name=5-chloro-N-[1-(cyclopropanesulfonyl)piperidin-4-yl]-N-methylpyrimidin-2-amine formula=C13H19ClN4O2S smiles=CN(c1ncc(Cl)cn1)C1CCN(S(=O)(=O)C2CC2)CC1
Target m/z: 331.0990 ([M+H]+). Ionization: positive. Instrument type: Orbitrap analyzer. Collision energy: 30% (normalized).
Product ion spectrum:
134.027  1.000 [C4H8NO2S+] / 188.074  0.569 [C8H14NO2S+] / 124.112  0.194 / 144.032  0.110 [C5H7ClN3+] / 331.099  0.062 [C13H20ClN4O2S+] / 82.065  0.058 [C5H8N+] / 84.081  0.042 [C5H10N+] / 96.081  0.031 [C6H10N+] / 83.073  0.028 [C5H9N+] / 105.000  0.024 [C3H5O2S+]
